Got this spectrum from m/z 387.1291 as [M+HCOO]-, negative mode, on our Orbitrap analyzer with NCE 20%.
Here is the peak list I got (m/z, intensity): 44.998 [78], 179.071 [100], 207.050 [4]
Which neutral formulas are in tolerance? C7H19ClF4N8O (+0.7 ppm), C16H22O8 (-1.7 ppm), C13H28ClN2O2PS (+3.3 ppm); 34 CHNOPSFCl formulas within 5 ppm
Write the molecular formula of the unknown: C16H22O8
What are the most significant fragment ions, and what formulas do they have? 179.071 C10H11O3-; 44.998 CHO2-
Ring/double-bond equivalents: 6
What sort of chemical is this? Organooxygen compounds
Molecular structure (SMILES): CCC(=O)c1ccc(OC2OC(CO)C(O)C(O)C2O)c(OC)c1
Exam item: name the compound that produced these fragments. Praeroside
